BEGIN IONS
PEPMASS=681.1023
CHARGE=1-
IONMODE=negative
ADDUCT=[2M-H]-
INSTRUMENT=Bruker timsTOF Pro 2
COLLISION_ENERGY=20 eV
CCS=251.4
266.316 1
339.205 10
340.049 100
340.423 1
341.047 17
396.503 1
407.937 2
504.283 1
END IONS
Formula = C12H14F3NO5S
